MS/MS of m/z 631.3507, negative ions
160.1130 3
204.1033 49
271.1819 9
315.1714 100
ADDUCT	[2M-H]-
FORMULA	C18H24N2O3
FRAGMENTS	315.1714 C18H23N2O3-; 271.1819 C17H23N2O-; 204.1033 C12H14NO2-
SMILES	CC1CC1CNC(=O)N1CCC(c2ccccc2C(=O)O)CC1
INSTRUMENT	Bruker timsTOF Pro 2
COLLISION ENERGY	40 eV
CCS	248.6
